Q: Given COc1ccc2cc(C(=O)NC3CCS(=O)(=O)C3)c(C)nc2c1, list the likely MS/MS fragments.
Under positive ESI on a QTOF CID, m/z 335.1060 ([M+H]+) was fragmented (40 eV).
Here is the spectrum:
172.076:47 200.071:100 217.098:3 243.113:20 335.107:16
CCS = 181.2
